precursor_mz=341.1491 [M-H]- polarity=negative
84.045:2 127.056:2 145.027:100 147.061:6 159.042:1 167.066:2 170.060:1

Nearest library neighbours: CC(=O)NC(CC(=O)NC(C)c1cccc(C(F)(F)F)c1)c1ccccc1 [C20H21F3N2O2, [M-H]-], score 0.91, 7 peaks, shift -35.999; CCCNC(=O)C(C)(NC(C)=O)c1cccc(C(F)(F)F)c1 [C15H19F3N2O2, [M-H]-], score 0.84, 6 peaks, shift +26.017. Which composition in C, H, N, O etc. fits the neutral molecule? C17H21F3N2O2. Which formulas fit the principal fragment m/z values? 145.027 C7H4F3-. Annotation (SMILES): CC(=O)NC(C)(C(=O)NC(C)C1CC1)c1cccc(C(F)(F)F)c1. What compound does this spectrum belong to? N-(1-cyclopropylethyl)-2-acetamido-2-[3-(trifluoromethyl)phenyl]propanamide. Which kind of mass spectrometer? Bruker timsTOF Pro 2. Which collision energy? 60 eV. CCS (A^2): 177.9.
